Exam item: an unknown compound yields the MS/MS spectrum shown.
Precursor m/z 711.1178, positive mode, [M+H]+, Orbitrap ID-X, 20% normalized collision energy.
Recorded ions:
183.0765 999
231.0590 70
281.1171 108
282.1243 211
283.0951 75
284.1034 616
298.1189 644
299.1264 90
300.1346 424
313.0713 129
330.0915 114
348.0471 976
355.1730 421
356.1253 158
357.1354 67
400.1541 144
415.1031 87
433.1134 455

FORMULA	C31H30N6O6S4
NAME	Chetomin
SMILES	CN1C(=O)C2(Cc3cn(C45CC67SSC(CO)(C(=O)N6C4Nc4ccccc45)N(C)C7=O)c4ccccc34)SSC1(CO)C(=O)N2C
